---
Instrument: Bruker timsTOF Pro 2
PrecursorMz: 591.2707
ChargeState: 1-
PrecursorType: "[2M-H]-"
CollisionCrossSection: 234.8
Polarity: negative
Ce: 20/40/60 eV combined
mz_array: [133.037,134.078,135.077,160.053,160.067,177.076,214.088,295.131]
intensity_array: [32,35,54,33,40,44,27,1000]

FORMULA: C15H16N6O
FRAGMENTS: 295.131 C15H15N6O-, 160.053 C8H6N3O-
NAME: 1-{imidazo[1,2-a]pyridine-6-carbonyl}-2-(1H-1,2,4-triazol-3-yl)piperidine
SMILES: O=C(c1ccc2nccn2c1)N1CCCCC1c1nc[nH]n1
